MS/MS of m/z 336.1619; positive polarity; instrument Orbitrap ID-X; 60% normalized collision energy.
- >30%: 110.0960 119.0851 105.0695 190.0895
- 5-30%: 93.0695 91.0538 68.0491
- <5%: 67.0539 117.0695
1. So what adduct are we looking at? [M+H]+
2. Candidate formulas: C15H23F2NO5 (+0.6 ppm), C8H23F2N7O3S (-1.5 ppm), C18H25NO3S (-2.7 ppm), C18H22FNO4 (+4.0 ppm); 20 CHNOPSFCl formulas within 5 ppm
3. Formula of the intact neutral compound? C18H25NO3S
4. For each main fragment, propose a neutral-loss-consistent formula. 190.0895 C8H16NO2S+, 119.0851 C9H11+, 110.0960 C7H12N+, 105.0695 C8H9+, 93.0695 C7H9+, 91.0538 C7H7+, 68.0491 C4H6N+, 67.0539 C5H7+
5. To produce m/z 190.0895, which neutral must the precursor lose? C10H10O
6. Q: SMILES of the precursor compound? Cc1ccccc1CCC(=O)N1C2CCC1CC(S(C)(=O)=O)C2
